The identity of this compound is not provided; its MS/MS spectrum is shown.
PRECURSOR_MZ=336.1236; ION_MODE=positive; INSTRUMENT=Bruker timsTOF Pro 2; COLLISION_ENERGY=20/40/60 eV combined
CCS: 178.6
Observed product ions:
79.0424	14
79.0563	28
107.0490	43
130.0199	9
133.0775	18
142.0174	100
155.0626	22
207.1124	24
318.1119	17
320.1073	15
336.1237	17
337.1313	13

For [M+H]+ the neutral molecule weighs 336.1236 - 1.0073 = 335.1163.
Candidate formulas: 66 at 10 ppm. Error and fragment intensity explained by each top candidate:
C13H17N7O2S -0.4 ppm, 96%
C13H23ClN3O3P -0.7 ppm, 96%
C10H15F2N7O4 +2.9 ppm, 96%
C15H18ClN5O2 +4.2 ppm, 96%
C14H18N5O3P +4.8 ppm, 96%
While C15H18ClN5O2 and C13H17N7O2S explain an equal share of the peaks, the assignment goes to C15H18ClN5O2 (+4.2 ppm, RDBE 9).
Interpreting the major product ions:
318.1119 C15H17ClN5O+, loss of water (H2O)
207.1124 C11H15N2O2+, loss of C4H4ClN3
142.0174 C5H5ClN3+, loss of C10H14N2O2
79.0563 C6H7+, loss of C9H12ClN5O2
79.0424 C5H5N+, loss of C10H14ClN4O2
For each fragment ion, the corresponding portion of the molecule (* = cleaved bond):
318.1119 *C1CC(c2nc(C3CC3)no2)CC1CNc1ncc(Cl)cn1
207.1124 *CC1CC(c2nc(C3CC3)no2)CC1O
142.0174 *CNc1ncc(Cl)cn1
Confirmed: OC1CC(c2nc(C3CC3)no2)CC1CNc1ncc(Cl)cn1 (C15H18ClN5O2).
